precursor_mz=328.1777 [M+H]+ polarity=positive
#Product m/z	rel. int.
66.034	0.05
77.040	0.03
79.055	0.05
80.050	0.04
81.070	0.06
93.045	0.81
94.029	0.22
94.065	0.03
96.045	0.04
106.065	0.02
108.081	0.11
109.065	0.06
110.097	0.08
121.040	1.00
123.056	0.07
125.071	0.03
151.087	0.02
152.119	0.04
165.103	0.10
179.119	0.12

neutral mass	327.1695
candidate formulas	C12H24F3N5S (-0.1 ppm), C9H23ClFN9O (+1.9 ppm), C17H21N5O2 (+2.7 ppm), C14H25ClF3N3 (+4.6 ppm), C10H26FN7S2 (+8.9 ppm); 30 CHNOPSFCl formulas within 10 ppm
formula	C17H21N5O2
precursor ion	C17H22N5O2+
fragments	179.119 C10H15N2O+, 165.103 C9H13N2O+, 123.056 C6H7N2O+, 121.040 C6H5N2O+, 110.097 C7H12N+, 108.081 C7H10N+, 94.029 C5H4NO+, 93.045 C5H5N2+
smiles	CCc1nnc(C23CCCC2CN(C(=O)c2cncnc2C)C3)o1
instrument	Bruker timsTOF Pro 2
collision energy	60 eV
ccs	178.3
